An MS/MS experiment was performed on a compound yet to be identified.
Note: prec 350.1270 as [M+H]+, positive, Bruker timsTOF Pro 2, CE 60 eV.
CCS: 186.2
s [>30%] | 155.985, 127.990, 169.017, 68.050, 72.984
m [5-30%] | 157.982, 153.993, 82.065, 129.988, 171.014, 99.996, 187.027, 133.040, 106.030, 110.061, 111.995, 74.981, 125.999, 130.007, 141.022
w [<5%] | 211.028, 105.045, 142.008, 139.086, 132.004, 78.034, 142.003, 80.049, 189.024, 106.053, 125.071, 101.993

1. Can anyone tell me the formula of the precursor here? C17H21ClN3O3+
2. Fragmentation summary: 187.027 C7H8ClN2O2+, 169.017 C7H6ClN2O+, 155.985 C6H3ClNO2+, 153.993 C6H3ClN2O+, 127.990 C5H3ClNO+, 99.996 C4H3ClN+, 82.065 C5H8N+, 68.050 C4H6N+
3. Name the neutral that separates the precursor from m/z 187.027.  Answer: C10H13NO
4. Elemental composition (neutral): C17H20ClN3O3
5. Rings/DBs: 9
6. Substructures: amide, pyridine, aryl chloride
7. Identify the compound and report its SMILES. Cc1noc(C)c1CN(C)C(=O)c1cnc(OCC2CC2)c(Cl)c1
